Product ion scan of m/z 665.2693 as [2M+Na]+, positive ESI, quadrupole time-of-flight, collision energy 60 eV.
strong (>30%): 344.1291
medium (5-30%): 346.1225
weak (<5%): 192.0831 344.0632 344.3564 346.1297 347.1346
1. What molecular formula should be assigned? C17H23NO3S
2. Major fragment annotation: 344.1291 C17H23NNaO3S+
3. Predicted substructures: ester, lactam, thioether, benzene ring
4. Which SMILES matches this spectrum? C1(=O)C(Sc2cccc(COC(=O)CC(C)C)c2)CCN1C
